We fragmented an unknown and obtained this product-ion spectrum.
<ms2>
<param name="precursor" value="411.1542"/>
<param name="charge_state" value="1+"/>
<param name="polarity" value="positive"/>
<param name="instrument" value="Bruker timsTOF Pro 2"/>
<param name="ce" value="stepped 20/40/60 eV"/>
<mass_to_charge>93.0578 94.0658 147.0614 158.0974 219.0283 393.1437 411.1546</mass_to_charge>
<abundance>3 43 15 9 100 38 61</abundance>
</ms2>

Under [M+H]+, neutral M equals 411.1542 - 1.0073 = 410.1469 Da.
At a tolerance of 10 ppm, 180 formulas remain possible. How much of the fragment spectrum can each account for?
C17H23ClN6O4 0.0 ppm, 100%
C16H23N6O5P +0.4 ppm, 100%
C23H23FN2O2S +1.2 ppm, 100%
Product-ion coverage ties C23H23FN2O2S with C17H23ClN6O4; formula assigned as C23H23FN2O2S (+1.2 ppm, RDBE 13).
Peak-by-peak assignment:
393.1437 C23H22FN2OS+, loss of water (H2O)
219.0283 C12H8FOS+, loss of C11H16N2O
Substructures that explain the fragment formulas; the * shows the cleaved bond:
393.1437 *C1(Cc2ccncc2)CCN(C(=O)c2cc(C)c(-c3ccc(F)cc3)s2)CC1
219.0283 *C(=O)c1cc(C)c(-c2ccc(F)cc2)s1
Hence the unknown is Cc1cc(C(=O)N2CCC(O)(Cc3ccncc3)CC2)sc1-c1ccc(F)cc1, corresponding to C23H23FN2O2S.
